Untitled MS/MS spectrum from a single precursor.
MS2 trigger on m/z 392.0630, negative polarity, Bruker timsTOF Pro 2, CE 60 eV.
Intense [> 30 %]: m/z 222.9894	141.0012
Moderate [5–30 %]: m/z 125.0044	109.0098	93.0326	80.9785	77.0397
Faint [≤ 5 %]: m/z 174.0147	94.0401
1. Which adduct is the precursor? [M-H]-
2. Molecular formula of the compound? C18H19NO5S2
3. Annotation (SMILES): CC1C(C(=O)O)CCCN1C(=O)c1ccc(S(=O)(=O)c2ccccc2)s1
